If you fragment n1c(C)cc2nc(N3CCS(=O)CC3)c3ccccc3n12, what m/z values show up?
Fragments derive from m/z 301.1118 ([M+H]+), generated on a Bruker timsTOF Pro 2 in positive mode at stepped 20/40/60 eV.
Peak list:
peak_list <- data.frame(mz = c(102.0367, 143.0609, 155.0610, 183.0802, 184.0866, 198.1011, 200.0824, 207.0789, 211.0983, 223.0980, 225.1141, 301.1122),
  RelativeIntensity = c(15, 12, 9, 9, 12, 15, 20, 8, 14, 16, 31, 100),
  annotation = c("C4H8NS+", NA, NA, NA, "C11H10N3+", NA, NA, NA, "C12H11N4+", "C13H11N4+", "C13H13N4+", "C15H17N4OS+"))
Ion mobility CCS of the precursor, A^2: 167.4
